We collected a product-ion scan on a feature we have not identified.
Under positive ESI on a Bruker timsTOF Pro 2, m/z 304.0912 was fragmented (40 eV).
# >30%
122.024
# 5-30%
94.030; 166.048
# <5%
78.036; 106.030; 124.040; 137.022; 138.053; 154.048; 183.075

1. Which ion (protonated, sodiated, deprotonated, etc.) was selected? [M+H]+
2. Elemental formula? C12H12F3N3O3
3. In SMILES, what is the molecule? NC(=O)C1CN(C(=O)c2ccc(O)nc2)CC1C(F)(F)F
4. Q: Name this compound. (3S,4S)-1-(6-hydroxypyridine-3-carbonyl)-4-(trifluoromethyl)pyrrolidine-3-carboxamide
